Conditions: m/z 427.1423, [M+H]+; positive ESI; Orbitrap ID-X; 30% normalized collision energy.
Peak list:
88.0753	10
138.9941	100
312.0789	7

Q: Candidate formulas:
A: C10H22ClF3N8O5 (-0.8 ppm), C23H23ClN2O4 (+0.9 ppm), C15H21F3N4O7 (-2.8 ppm), C21H20ClFN6O (-4.9 ppm); 111 CHNOPSFCl formulas within 5 ppm
Q: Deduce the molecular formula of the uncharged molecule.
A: C23H23ClN2O4
Q: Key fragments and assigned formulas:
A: 312.0789 C18H15ClNO2+, 138.9941 C7H4ClO+, 88.0753 C4H10NO+
Q: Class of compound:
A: Organoheterocyclic compounds > Indoles and derivatives > Benzoylindoles
Q: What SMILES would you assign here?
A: COc1ccc2c(c1)c(CC(=O)N1CCOCC1)c(C)n2C(=O)c1ccc(Cl)cc1
